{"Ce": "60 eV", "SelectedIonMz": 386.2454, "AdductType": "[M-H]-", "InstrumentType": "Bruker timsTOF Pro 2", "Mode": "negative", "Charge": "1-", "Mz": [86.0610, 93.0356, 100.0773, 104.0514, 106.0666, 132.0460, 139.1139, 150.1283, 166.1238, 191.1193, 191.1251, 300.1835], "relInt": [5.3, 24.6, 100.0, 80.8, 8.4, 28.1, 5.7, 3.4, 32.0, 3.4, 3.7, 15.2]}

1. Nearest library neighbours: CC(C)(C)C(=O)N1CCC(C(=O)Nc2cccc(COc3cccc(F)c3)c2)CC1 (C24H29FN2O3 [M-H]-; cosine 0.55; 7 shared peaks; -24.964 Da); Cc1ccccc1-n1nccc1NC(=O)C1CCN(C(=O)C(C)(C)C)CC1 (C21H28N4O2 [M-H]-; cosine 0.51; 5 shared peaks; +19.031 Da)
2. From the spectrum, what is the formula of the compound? C22H33N3O3
3. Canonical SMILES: O=C(Nc1ccc(CN2CCOCC2)cc1)C1CCN(C(=O)C(C)(C)C)CC1
